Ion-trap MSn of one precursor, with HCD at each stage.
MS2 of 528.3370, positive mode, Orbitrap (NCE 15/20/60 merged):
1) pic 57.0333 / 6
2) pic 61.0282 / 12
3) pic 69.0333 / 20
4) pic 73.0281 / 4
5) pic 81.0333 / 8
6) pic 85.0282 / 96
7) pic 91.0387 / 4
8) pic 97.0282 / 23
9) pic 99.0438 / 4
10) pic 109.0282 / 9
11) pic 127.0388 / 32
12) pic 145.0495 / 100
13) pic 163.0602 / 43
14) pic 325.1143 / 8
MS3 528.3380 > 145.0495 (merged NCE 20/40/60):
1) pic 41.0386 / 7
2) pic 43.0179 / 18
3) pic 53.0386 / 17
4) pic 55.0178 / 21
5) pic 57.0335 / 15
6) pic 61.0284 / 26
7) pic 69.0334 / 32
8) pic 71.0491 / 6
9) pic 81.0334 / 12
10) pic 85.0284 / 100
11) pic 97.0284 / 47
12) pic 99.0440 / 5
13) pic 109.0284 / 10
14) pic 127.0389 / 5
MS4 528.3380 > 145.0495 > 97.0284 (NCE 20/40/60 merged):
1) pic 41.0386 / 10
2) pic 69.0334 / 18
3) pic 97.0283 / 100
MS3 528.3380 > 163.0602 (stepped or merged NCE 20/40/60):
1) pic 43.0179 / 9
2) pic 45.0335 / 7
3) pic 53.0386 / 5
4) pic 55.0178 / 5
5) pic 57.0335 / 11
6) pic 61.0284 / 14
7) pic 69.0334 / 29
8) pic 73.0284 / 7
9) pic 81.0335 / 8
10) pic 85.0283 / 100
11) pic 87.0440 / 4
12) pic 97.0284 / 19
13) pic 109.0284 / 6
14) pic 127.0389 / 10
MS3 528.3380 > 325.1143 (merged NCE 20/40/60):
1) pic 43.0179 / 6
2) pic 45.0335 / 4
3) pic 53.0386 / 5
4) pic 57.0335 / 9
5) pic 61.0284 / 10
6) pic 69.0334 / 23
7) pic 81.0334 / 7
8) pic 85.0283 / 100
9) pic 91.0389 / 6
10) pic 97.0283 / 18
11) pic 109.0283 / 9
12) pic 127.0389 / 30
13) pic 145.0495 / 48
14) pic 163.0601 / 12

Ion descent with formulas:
C24H50NO11+ -(C18H41NO7)-> C6H9O4+ -(CH4O2)-> C5H5O2+
C24H50NO11+ -(C18H39NO6)-> C6H11O5+
C24H50NO11+ -(C12H29NO)-> C12H21O10+
1. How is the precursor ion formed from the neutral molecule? [M+NH4]+
2. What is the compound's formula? C24H46O11
3. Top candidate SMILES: CCCCCCCCCCCCOC1OC(CO)C(OC2OC(CO)C(O)C(O)C2O)C(O)C1O
